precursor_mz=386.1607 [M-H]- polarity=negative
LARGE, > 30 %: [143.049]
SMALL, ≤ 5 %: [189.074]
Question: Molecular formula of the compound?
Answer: C21H25NO6
Question: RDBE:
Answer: 10
Question: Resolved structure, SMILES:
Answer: CC(=O)NC1C(Oc2cccc3ccccc23)OC2COC(C)(C)OC2C1O
Question: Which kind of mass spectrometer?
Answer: Orbitrap ID-X
Question: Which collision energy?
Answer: 15% (normalized)
